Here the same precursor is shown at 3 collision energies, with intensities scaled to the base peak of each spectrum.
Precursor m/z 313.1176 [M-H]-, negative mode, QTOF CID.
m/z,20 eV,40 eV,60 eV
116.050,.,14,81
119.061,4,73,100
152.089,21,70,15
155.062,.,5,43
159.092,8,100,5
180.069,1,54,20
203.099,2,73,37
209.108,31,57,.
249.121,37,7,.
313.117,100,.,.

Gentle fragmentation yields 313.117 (C15H16F3N2O2-) as the main ion, while stronger fragmentation makes 119.061 (C7H7N2-) the main ion.
MS2 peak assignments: 249.121 C14H15F2N2-; 155.062 C10H7N2-; 119.061 C7H7N2-; 116.050 C8H6N-
Deduce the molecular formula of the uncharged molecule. C15H17F3N2O2
Proposed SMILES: O=C(O)c1cccnc1N1CCC(C(F)(F)F)C2(CCC2)C1
